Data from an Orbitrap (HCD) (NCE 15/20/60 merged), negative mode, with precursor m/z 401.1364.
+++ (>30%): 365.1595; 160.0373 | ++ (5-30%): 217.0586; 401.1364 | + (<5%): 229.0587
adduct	[M+Cl]-
candidate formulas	C18H21F3N4O (+0.7 ppm), C17H32Cl2N2S (+1.8 ppm), C17H25F3O5 (+4.3 ppm); 35 CHNOPSFCl formulas within 5 ppm
formula	C18H21F3N4O
fragments	365.1595 C18H20F3N4O-; 160.0373 C7H5F3N-
neutral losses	ClH (hydrogen chloride) to 365.1595
groups	amide; tertiary amine; benzene ring; piperidine; pyrazole; trifluoromethyl
smiles	Cn1nccc1C1CCCN(CC(=O)Nc2cccc(C(F)(F)F)c2)C1
